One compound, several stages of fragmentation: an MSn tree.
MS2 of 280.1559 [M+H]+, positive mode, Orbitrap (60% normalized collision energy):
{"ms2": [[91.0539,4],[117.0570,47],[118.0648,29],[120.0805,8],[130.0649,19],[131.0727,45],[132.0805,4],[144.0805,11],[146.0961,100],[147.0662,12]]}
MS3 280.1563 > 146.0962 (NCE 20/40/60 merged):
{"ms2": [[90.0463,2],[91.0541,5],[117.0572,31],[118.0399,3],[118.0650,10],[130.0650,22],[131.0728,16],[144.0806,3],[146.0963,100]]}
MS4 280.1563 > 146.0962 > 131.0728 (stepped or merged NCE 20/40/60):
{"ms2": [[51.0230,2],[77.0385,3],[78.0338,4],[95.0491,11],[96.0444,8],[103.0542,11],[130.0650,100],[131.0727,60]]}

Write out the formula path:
C16H18N5+ -(C6H6N4)-> C10H12N+ -(CH3)-> C9H9N+
Question: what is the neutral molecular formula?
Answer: C16H17N5
Question: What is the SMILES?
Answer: c1ccc(C2CCN(c3ncnc4[nH]ccc34)CC2)nc1
